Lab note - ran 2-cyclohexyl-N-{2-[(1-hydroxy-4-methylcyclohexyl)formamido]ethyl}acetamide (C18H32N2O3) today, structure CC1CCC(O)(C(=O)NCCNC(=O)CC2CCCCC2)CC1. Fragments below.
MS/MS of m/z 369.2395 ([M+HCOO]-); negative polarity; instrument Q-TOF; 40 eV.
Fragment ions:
m/z: 111.082 140.108 183.150 199.145 211.145 323.233
rel_int: 2 5 100 16 9 30
ann: [C7H11O-] [C8H14NO-] [C10H19N2O-] [C10H19N2O2-] [C11H19N2O2-] [C18H31N2O3-]
CCS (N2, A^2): 193.4
